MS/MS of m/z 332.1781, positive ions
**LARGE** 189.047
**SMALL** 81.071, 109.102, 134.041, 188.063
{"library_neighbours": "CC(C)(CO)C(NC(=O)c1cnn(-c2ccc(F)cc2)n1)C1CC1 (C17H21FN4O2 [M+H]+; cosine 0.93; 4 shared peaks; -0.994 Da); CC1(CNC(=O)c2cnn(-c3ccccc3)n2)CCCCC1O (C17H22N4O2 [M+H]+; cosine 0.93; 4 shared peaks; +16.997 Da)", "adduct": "[M+H]+", "neutral_mass": "331.1696", "formula": "C18H22FN3O2", "smiles": "O=C(NCC1(CCO)CCCC1)c1ccn(-c2cccc(F)c2)n1", "instrument": "Bruker timsTOF Pro 2", "collision_energy": "40 eV", "ccs": "182.5"}
